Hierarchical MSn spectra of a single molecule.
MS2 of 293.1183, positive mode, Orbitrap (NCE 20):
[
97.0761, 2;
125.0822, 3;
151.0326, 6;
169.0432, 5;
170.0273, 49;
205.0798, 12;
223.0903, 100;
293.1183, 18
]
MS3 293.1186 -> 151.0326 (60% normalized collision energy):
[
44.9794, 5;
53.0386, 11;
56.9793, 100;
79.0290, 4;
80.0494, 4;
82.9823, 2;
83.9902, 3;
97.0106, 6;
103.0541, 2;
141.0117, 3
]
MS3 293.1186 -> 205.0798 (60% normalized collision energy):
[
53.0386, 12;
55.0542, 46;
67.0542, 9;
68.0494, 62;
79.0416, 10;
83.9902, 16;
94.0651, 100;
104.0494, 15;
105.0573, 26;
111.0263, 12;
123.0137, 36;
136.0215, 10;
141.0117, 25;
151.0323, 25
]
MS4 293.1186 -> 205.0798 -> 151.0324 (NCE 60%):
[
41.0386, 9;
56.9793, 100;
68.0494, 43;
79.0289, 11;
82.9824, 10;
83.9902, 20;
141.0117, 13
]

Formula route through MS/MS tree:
C12H17N6OS+ -(C5H10N4O)-> C7H7N2S+
C12H17N6OS+ -(CH4N4O)-> C11H13N2S+ -(C4H6)-> C7H7N2S+
What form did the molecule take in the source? [M+H]+. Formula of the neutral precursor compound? C12H16N6OS. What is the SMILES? C(C)(C)C(NC(=O)c1csc(C2CC2)n1)c1nn[nH]n1.
